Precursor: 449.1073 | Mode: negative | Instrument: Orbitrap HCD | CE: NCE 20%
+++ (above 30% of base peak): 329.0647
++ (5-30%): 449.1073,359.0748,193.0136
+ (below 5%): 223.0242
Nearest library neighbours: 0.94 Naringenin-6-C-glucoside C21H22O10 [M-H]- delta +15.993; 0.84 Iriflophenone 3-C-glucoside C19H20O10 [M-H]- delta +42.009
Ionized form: [M-H]-
Which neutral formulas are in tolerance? C18H14N10O5 (-0.6 ppm), C21H22O11 (-3.6 ppm), C13H24ClFN4O10 (-4.3 ppm); 165 CHNOPSFCl formulas within 5 ppm
Top-ranked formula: C21H22O11
Total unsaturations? 11
Assigned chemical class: Phenylpropanoids and polyketides > Flavonoids > Flavonoid glycosides
Biosynthetic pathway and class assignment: Shikimates and Phenylpropanoids / Flavonoids
Identify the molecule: 2-(3,4-dihydroxyphenyl)-5,7-dihydroxy-6-[3,4,5-trihydroxy-6-(hydroxymethyl)oxan-2-yl]-2,3-dihydrochromen-4-one
Structure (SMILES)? O=C1CC(c2ccc(O)c(O)c2)Oc2cc(O)c(C3OC(CO)C(O)C(O)C3O)c(O)c21
